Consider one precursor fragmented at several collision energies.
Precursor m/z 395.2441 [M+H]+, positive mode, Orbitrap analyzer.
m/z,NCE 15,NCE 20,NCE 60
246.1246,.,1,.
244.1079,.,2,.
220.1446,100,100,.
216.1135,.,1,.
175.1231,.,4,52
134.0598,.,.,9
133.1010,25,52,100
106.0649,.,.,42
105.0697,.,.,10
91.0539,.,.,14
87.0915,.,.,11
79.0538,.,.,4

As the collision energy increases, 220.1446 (C12H18N3O+) gives way to 133.1010 (C10H13+) as the dominant ion.
Assign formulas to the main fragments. 220.1446 C12H18N3O+, 175.1231 C11H15N2+, 133.1010 C10H13+, 106.0649 C7H8N+, 105.0697 C8H9+, 91.0539 C7H7+, 87.0915 C4H11N2+. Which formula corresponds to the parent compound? C23H30N4O2. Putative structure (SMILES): O=C(NCc1c(C)cc(C)cc1C)N1CCN(C(C(N)=O)c2ccccc2)CC1.
